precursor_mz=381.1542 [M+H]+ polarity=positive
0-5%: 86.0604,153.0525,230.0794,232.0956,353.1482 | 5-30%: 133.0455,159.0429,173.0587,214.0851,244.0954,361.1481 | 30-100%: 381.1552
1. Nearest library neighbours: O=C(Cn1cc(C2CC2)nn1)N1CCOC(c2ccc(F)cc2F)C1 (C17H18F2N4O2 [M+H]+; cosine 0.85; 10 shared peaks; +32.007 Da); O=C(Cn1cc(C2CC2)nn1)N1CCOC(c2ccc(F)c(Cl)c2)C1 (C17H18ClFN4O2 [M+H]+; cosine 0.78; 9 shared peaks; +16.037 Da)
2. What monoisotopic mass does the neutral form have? 380.1460
3. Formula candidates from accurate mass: C10H26FN4O8P (-0.8 ppm), C18H19F3N4O2 (+2.4 ppm), C13H25F4N2O4P (-5.0 ppm), C10H27Cl2FN8S (+7.6 ppm), C12H24F4N4O3S (-9.5 ppm); 111 CHNOPSFCl formulas within 10 ppm
4. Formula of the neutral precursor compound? C18H19F3N4O2
5. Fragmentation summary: 361.1481 C18H19F2N4O2+; 244.0954 C12H13F3NO+; 173.0587 C11H9O2+; 86.0604 C4H8NO+
6. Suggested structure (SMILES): O=C(Cn1cc(C2CC2)nn1)N1CCOC(c2cccc(C(F)(F)F)c2)C1
7. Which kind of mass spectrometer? Bruker timsTOF Pro 2
8. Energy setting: 20/40/60 eV combined
9. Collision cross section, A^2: 186.1
